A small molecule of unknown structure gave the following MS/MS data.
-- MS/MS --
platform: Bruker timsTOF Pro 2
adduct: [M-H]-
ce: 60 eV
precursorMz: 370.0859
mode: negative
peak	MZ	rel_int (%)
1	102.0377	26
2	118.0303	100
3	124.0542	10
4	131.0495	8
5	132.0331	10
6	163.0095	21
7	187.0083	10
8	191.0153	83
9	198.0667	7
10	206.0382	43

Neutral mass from [M-H]-: 370.0859 + 1.0073 = 371.0932 Da.
Taking C18H17N3O4S from the 125 candidates at 10 ppm (-2.2 ppm error, RDBE 12).
Top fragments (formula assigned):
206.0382 C9H8N3OS-, loss of C9H8O3
132.0331 C7H4N2O-, loss of C11H12NO3S
Bond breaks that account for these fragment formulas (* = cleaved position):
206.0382 *Sc1nnc(-c2cccc(OC)c2)n1*
This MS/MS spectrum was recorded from COc1cccc(-c2nnc(SC3CCOC3=O)n2Cc2ccco2)c1, which has the formula C18H17N3O4S.
